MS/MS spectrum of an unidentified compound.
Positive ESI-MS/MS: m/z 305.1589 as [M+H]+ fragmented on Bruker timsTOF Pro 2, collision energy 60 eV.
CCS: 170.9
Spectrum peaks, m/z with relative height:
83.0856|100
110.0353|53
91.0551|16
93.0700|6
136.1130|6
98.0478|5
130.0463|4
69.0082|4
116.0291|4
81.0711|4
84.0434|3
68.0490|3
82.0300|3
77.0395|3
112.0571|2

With [M+H]+ as the ion type, we get M = 305.1589 - 1.0073 = 304.1516.
Mass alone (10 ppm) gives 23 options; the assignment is C13H19F3N4O, error +1.7 ppm, RDBE 5.
Key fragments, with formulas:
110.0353 C4H4N3O+, loss of C9H16F3N
83.0856 C6H11+, loss of C7H9F3N4O
81.0711 C6H9+, loss of C7H11F3N4O
Substructures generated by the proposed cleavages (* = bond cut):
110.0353 *C(=O)c1nnn(*)c1C
83.0856 *CC1CCCC1
81.0711 *CC1CCCC1
Hence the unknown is Cc1c(C(=O)NC(C)C(F)(F)F)nnn1CC1CCCC1, corresponding to C13H19F3N4O.
